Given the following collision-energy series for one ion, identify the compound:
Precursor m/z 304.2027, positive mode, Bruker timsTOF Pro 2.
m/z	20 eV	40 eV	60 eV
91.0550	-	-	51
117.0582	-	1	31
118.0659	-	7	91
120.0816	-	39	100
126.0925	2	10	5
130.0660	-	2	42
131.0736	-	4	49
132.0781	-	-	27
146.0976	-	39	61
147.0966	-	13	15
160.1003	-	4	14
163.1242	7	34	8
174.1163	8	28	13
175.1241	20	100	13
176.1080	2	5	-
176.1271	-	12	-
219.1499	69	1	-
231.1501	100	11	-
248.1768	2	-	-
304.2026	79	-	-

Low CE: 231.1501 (C14H19N2O+) most intense. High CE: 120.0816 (C8H10N+) most intense.
Anyone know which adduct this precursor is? [M+H]+
List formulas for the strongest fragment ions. 231.1501 C14H19N2O+, 219.1499 C13H19N2O+, 175.1241 C11H15N2+, 174.1163 C11H14N2+, 163.1242 C10H15N2+, 160.1003 C10H12N2+, 146.0976 C10H12N+, 131.0736 C9H9N+
Proposed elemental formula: C17H25N3O2
Any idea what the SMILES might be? CCC(=O)NCc1ccccc1N1CCN(C(=O)CC)CC1
